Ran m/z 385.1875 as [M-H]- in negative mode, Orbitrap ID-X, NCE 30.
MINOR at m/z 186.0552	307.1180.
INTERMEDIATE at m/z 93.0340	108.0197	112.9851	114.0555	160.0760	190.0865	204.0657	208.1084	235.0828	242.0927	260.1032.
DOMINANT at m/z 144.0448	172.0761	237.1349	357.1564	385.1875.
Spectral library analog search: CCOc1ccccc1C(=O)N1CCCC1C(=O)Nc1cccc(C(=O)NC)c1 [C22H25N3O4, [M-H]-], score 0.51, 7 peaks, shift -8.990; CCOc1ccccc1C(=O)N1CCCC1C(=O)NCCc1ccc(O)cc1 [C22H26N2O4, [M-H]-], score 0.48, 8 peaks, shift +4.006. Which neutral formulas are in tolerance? C12H30N6O6S (+0.1 ppm), C15H27ClN8O2 (+0.6 ppm), C22H33Cl2F (+1.1 ppm), C20H26N4O4 (-1.6 ppm), C17H27FN4O5 (-4.6 ppm); 37 CHNOPSFCl formulas within 5 ppm. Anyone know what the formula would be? C20H26N4O4. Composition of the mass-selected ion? C20H25N4O4-. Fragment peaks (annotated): 357.1564 C18H21N4O4-; 237.1349 C11H17N4O2-; 190.0865 C11H12NO2-; 172.0761 C11H10NO-; 144.0448 C9H6NO-. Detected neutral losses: C2H4 (ethylene) to 357.1564. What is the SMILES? COCCn1cc(NC(=O)C2CCCN2C(=O)c2ccccc2OCC)cn1.
